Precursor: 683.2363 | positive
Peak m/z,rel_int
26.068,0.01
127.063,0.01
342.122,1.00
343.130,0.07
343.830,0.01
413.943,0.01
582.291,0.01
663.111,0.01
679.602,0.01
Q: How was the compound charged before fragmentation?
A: [2M+H]+
Q: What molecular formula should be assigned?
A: C16H15F4N3O
Q: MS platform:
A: Bruker timsTOF Pro 2
Q: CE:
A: 20 eV
Q: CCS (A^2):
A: 243.7
